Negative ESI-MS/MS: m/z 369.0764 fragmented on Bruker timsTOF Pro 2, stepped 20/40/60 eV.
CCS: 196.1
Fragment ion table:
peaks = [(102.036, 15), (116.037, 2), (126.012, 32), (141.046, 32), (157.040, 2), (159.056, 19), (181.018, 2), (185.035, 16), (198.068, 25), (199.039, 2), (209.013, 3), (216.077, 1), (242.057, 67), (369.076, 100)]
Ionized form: [M-H]-
What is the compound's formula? C18H15ClN4O3
Translate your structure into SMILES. Cc1nnc(-c2ccc(C(=O)NCC(=O)Nc3ccc(Cl)cc3)cc2)o1
